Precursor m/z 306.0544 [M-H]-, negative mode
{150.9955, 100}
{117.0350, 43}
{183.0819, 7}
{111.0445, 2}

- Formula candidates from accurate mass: C15H14ClNO4 (+1.8 ppm), C12H15ClFNO5 (-2.0 ppm), C8H8F3N7O3 (-7.8 ppm), C10H11F6NO3 (-8.6 ppm); 63 CHNOPSFCl formulas within 10 ppm
- Write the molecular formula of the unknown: C15H14ClNO4
- Identify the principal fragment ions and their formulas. 150.9955 C8H4ClO-; 117.0350 C8H5O-
- Annotated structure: N(C(=O)c1oc2ccccc2c1Cl)C(C)(C(=O)O)C1CC1
- Instrument: Bruker timsTOF Pro 2
- Which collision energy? 40 eV
- CCS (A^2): 174.4
